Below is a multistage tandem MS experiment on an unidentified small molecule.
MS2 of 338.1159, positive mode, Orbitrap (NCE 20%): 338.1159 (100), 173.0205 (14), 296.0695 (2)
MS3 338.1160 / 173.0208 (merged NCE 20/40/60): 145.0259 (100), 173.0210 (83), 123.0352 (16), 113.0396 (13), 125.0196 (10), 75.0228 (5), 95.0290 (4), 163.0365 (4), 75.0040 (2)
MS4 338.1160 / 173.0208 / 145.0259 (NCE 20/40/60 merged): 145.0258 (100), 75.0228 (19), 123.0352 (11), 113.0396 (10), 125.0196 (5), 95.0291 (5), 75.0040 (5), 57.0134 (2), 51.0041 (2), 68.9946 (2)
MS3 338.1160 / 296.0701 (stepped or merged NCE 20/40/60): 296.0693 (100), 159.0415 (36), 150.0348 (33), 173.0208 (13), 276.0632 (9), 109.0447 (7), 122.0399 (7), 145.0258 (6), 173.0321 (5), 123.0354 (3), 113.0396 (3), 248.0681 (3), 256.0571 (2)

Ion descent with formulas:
C18H16F4NO+, minus C10H12FN gives C8H4F3O+, minus CO gives C7H4F3+
C18H16F4NO+, minus C3H6 gives C15H10F4NO+
Note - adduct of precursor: [M+H]+. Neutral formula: C18H15F4NO. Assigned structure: CC1CCc2cc(F)ccc2N1C(=O)c1cccc(C(F)(F)F)c1.
